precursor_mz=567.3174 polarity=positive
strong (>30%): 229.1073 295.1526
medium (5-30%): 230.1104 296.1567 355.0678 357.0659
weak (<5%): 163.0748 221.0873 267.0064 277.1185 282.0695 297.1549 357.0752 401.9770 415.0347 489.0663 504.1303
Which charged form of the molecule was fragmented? [2M+Na]+
What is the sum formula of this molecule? C15H20N4O
PRECURSOR_FORMULA: C30H40N8NaO2+
Title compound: 1-{[(2S)-1-{bicyclo[2.2.1]hept-5-ene-2-carbonyl}pyrrolidin-2-yl]methyl}-1H-1,2,3-triazole
Structure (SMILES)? n1(CC2CCCN2C(=O)C2CC3C=CC2C3)ccnn1
Instrument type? Bruker timsTOF Pro 2
Which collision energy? 40 eV
CCS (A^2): 230.5
